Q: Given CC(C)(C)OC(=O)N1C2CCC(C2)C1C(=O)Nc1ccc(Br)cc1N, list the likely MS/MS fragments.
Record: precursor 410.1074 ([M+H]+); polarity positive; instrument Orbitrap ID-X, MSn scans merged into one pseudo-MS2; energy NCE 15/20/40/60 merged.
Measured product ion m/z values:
STRONG [above 30% of base peak]:
96.081 [C6H10N+] 310.055 [C13H17BrN3O+] 292.045 [C13H15BrN3+] 68.049 [C4H6N+]
MEDIUM [5-30%]:
196.971 [C7H6BrN2+] 118.052 [C7H6N2+] 354.044 [C14H17BrN3O3+]
